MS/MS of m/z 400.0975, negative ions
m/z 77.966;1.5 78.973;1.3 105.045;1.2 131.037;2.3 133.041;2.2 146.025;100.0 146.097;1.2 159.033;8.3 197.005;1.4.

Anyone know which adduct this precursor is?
[M-H]-
Possible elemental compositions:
C25H17F2NS (-0.5 ppm), C19H19N3O5S (+0.6 ppm), C19H17ClFN5O2 (-1.8 ppm), C20H20FN3OS2 (+4.0 ppm), C13H24NO11P (-9.8 ppm); 175 CHNOPSFCl formulas within 10 ppm
Anyone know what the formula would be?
C19H19N3O5S
Calculated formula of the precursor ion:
C19H18N3O5S-
Note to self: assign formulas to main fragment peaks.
146.025 C8H4NO2-
Which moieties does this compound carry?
amide, imide, sulfonamide, benzene ring
What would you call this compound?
2-(1,3-dioxo-2,3-dihydro-1H-isoindol-2-yl)-3-methyl-N-(4-sulfamoylphenyl)butanamide
SMILES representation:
CC(C)C(C(=O)Nc1ccc(S(N)(=O)=O)cc1)N1C(=O)c2ccccc2C1=O
Which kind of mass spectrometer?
Bruker timsTOF Pro 2
CE:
60 eV
Collision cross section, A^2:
197.7
